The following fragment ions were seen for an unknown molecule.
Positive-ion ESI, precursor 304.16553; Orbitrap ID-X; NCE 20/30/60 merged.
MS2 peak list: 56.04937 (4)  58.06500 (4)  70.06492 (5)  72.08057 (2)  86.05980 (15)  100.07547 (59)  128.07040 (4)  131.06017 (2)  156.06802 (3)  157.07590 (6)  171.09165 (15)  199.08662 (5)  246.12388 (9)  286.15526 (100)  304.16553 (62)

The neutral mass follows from [M+H]+ as 304.16553 - 1.0073 = 303.1583 Da.
Searched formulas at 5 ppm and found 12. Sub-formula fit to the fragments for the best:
C16H21N3O3 -0.1 ppm, 100%
C9H21N9OS -2.4 ppm, 85%
C11H24F3N3OS -3.2 ppm, 85%
C13H22FN3O4 -3.9 ppm, 83%
C9H18FN9O2 +5.0 ppm, 56%
In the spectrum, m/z 171.09165 is attributed to C11H11N2+ from C16H21N3O3, which C9H21N9OS cannot reproduce.
Most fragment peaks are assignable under C16H21N3O3, so it is kept (-0.1 ppm, RDBE 8).
Interpreting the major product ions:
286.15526 C16H20N3O2+, loss of water (H2O)
246.12388 C13H16N3O2+, loss of C3H6O
199.08662 C12H11N2O+, loss of C4H11NO2
171.09165 C11H11N2+, loss of C5H11NO3
157.07590 C10H9N2+, loss of C6H13NO3
100.07547 C5H10NO+, loss of C11H12N2O2; methylene-morpholinium
86.05980 C4H8NO+, loss of C12H14N2O2
70.06492 C4H8N+, loss of C12H14N2O3
58.06500 C3H8N+, loss of C13H14N2O3
Substructure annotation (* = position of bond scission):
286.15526 *C(CC)c1nc2ccccc2n1CC(=O)N1CCOCC1
246.12388 *c1nc2ccccc2n1CC(=O)N1CCOCC1
199.08662 *C(=O)Cn1c(C(*)CC)nc2ccccc21
171.09165 *Cn1c(C(*)CC)nc2ccccc21
Spectrum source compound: CCC(O)c1nc2ccccc2n1CC(=O)N1CCOCC1, C16H21N3O3.
